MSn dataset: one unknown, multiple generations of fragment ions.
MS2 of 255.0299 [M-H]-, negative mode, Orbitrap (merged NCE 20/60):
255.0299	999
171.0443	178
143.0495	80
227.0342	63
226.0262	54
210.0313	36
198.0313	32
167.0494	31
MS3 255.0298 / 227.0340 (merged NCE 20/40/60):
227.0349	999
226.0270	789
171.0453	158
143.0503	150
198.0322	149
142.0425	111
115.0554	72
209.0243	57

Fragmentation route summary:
C14H7O5-, minus CO gives C13H7O4-
1. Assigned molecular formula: C14H8O5
2. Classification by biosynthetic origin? Polyketides / Polycyclic aromatic polyketides
3. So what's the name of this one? Anthragallol
4. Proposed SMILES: O=C1c2ccccc2C(=O)c2c1cc(O)c(O)c2O
